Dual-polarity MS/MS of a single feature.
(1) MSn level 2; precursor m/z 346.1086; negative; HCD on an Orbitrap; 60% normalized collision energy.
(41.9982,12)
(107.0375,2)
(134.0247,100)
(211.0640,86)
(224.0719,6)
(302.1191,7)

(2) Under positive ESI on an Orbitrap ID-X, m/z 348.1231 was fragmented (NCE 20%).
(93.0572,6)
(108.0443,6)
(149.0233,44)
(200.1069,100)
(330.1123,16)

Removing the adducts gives 347.1159 from 346.1086 as [M-H]-, 347.1158 from 348.1231 as [M+H]+.
From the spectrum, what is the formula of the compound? C21H17NO4. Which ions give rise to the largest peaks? from the [M+H]+ precursor, 330.1123 C21H16NO3+; 200.1069 C13H14NO+; 149.0233 C8H5O3+; 108.0443 C6H6NO+; 93.0572 C6H7N+. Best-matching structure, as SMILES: Cc1ccc(Oc2ccc(NC(=O)c3ccccc3C(=O)O)cc2)cc1.
